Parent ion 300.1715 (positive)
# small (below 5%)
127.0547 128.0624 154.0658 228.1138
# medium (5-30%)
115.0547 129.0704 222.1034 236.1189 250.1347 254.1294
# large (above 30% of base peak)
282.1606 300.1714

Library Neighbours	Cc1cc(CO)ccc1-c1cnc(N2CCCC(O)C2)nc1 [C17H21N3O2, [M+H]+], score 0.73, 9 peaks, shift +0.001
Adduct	[M+H]+
Formula	C17H21N3O2
Neutral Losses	H2O (water) to 282.1606
Groups	alcohol; benzene ring; piperidine; pyrimidine
Smiles	OCCc1ccccc1-c1cnc(N2CCCC(O)C2)nc1
Instrument	Bruker timsTOF Pro 2
Collision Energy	stepped 20/40/60 eV
Ccs	174.2
